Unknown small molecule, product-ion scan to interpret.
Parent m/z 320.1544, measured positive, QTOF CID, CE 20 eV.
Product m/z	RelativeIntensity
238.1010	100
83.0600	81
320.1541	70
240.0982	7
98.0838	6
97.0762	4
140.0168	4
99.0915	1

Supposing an [M+H]+ ion, M works out to 320.1544 - 1.0073 = 319.1471 Da.
Formula: C15H21N5OS, +1.4 ppm, RDBE 8 (one of 32 candidates at 10 ppm).
Reading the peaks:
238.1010 C11H16N3OS+, loss of C4H6N2
140.0168 C6H6NOS+, loss of C9H16N4
98.0838 C5H10N2+, loss of C10H12N3OS
97.0762 C5H9N2+, loss of C10H13N3OS
83.0600 C4H7N2+, loss of C11H15N3OS
This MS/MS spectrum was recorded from CCc1ncsc1C(=O)N1CCN(C)C(c2nccn2C)C1, which has the formula C15H21N5OS.
